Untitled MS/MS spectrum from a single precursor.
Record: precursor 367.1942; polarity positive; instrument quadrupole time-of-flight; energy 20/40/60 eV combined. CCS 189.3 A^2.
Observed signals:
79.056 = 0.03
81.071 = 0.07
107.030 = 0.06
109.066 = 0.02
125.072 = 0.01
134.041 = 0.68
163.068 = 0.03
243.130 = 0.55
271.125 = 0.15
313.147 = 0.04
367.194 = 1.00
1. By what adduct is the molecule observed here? [M+H]+
2. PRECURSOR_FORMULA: C21H24FN4O+
3. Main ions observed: 271.125 C16H16FN2O+; 243.130 C15H16FN2+; 134.041 C8H5FN+
4. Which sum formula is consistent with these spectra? C21H23FN4O
5. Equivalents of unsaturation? 12
6. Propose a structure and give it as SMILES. n1c(CC2CC2)noc1C12CCCC1CN(Cc1cc(C#N)ccc1F)C2
